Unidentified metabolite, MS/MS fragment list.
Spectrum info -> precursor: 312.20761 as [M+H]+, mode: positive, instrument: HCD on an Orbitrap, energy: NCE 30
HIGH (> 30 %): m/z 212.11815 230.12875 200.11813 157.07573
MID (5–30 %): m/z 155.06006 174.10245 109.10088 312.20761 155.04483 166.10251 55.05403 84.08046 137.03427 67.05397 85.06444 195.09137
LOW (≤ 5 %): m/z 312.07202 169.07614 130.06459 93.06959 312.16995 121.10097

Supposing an [M+H]+ ion, M works out to 312.20761 - 1.0073 = 311.2003 Da.
Got 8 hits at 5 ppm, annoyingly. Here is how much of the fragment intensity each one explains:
C19H25N3O +1.8 ppm, 93%
C16H26FN3O2 -1.8 ppm, 18%
C9H23F2N9O +3.1 ppm, 93%
C11H29N5O3S +3.9 ppm, 38%
Rather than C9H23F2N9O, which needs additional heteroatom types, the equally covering C19H25N3O is selected (+1.8 ppm, RDBE 9).
What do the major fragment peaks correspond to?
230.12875 C13H16N3O+, loss of C6H10
212.11815 C13H14N3+, loss of C6H12O
200.11813 C12H14N3+, loss of C7H12O
157.07573 C10H9N2+, loss of C9H17NO
155.06006 C10H7N2+, loss of C9H19NO
Structural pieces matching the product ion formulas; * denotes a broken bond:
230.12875 *OCCC(*)NCc1ccccc1-n1ccnc1
157.07573 *Cc1ccccc1-n1ccnc1
155.06006 *Cc1ccccc1-n1ccnc1
Candidate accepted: c1ccc(-n2ccnc2)c(CNC2CCOC3(CCCC3)C2)c1, C19H25N3O.
